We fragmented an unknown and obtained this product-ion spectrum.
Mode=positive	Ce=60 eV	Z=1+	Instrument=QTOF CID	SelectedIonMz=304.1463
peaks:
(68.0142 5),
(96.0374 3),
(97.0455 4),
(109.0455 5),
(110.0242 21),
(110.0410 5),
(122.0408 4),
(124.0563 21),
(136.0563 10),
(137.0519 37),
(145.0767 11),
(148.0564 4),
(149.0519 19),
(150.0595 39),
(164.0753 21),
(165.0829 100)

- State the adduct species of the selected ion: [M+H]+
- What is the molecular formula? C16H18FN3O2
- Canonical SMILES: CCCN1CCN(C(=O)c2ncoc2C)c2cc(F)ccc21
